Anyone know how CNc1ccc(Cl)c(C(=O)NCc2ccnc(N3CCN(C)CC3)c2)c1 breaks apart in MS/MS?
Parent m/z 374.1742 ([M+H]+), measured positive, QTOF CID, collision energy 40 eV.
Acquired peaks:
121.077:12 134.084:7 140.026:5 148.087:9 149.095:16 168.021:18 281.140:6 317.117:100 343.132:11
CCS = 194.2
